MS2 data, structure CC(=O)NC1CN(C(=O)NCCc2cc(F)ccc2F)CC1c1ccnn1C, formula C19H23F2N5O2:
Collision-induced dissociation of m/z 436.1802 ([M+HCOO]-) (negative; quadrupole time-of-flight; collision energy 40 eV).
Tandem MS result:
[127.0363,2]
[148.0880,9]
[207.1252,100]
